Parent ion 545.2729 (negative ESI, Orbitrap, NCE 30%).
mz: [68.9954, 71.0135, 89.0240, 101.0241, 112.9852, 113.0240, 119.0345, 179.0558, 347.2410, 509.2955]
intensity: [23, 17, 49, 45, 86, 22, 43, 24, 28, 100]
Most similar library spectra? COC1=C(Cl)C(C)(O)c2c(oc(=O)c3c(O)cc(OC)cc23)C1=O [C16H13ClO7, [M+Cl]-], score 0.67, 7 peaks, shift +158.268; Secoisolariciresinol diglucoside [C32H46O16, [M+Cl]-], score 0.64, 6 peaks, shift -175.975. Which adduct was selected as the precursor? [M+Cl]-. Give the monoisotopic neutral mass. 510.3040. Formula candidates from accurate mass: C27H36F2N8 (+0.8 ppm), C24H46O11 (-1.0 ppm), C24H42F4N4OS (+3.8 ppm), C22H44F5N2O3P (+5.0 ppm); 67 CHNOPSFCl formulas within 5 ppm. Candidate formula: C24H46O11. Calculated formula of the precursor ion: C24H46ClO11-. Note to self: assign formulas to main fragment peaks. 509.2955 C24H45O11-; 101.0241 C4H5O3-; 89.0240 C3H5O3-. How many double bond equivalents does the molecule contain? 2. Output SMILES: CCCCCCCCCCCCOC1OC(CO)C(OC2OC(CO)C(O)C(O)C2O)C(O)C1O.
